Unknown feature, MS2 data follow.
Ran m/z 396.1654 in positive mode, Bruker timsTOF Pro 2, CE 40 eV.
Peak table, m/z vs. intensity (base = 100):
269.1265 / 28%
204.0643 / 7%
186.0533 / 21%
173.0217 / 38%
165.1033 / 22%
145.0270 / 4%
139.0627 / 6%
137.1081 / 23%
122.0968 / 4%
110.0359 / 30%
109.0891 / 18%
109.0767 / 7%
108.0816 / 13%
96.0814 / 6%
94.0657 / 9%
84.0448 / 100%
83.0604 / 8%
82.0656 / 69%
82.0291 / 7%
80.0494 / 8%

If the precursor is [M+H]+, then M = 396.1654 - 1.0073 = 395.1581 Da.
Against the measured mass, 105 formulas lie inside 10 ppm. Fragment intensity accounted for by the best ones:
C15H21F4N5O3 +0.2 ppm, 100%
C18H20F3N5O2 +3.1 ppm, 100%
C20H21N5O4 -3.1 ppm, 100%
Tied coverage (C18H20F3N5O2 / C20H21N5O4). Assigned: C18H20F3N5O2 | +3.1 ppm | RDBE 10
Taking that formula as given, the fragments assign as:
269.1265 C14H16F3N2+, loss of C4H5N3O2
186.0533 C9H7F3N+, loss of C9H14N4O2
173.0217 C8H4F3O+, loss of C10H17N5O
84.0448 C4H6NO+, loss of C14H15F3N4O
82.0656 C5H8N+, loss of C13H13F3N4O2
Which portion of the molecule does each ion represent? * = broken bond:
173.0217 *C(=O)c1ccc(C(F)(F)F)cc1
82.0656 *C1CCN(*)CC1
Match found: C18H20F3N5O2 / CN(C(=O)c1ccc(C(F)(F)F)cc1)C1CCN(C(=O)c2cn(C)nn2)CC1
